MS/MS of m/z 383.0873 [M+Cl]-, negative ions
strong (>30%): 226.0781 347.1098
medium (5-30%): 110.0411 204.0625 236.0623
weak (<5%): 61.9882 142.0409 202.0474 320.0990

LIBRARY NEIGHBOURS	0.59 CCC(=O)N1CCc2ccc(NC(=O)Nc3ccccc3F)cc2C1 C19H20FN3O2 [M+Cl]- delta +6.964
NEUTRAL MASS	348.1187
CANDIDATE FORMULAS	C10H20F3N4O4P (+1.4 ppm), C16H19F3O5 (-1.6 ppm), C20H14F2N4 (-2.2 ppm), C15H20N6S2 (-3.4 ppm), C19H21FO3S (-4.7 ppm); 44 CHNOPSFCl formulas within 5 ppm
FORMULA	C20H14F2N4
SMILES	Fc1ccc(Nc2nc3ccccc3nc2Nc2ccc(F)cc2)cc1
INSTRUMENT	Orbitrap ID-X
COLLISION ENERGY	NCE 60
